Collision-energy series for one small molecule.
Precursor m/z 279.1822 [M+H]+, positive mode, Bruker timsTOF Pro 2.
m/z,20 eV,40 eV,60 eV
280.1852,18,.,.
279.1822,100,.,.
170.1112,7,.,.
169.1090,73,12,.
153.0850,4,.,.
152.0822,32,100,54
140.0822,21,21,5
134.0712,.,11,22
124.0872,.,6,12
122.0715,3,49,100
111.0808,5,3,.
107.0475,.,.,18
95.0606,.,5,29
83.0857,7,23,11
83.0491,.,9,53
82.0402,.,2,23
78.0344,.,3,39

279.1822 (C14H23N4O2+) rules the low-energy spectrum, and 122.0715 (C6H8N3+) rules the high-energy one.
Formula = C14H22N4O2
Smiles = CC1(C)CC(C(=O)NCC2CCOC2c2ncn[nH]2)C1
